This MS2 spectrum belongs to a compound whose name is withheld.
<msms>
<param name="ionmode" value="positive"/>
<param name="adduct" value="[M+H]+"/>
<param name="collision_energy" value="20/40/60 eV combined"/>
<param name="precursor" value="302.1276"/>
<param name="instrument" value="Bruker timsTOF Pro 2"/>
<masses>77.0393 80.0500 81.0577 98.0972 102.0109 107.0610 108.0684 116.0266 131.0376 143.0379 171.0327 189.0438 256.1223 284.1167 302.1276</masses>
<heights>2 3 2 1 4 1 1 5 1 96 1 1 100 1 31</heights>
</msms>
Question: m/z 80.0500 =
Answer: C5H6N+
Question: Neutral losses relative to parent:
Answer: CH2O2 (formic acid (or H2O + CO)) to 256.1223
Question: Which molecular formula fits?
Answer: C13H20ClN3O3
Question: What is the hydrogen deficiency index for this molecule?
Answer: 5
Question: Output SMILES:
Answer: Cc1nn(CC(=O)NC(CC(C)C)C(=O)O)c(C)c1Cl
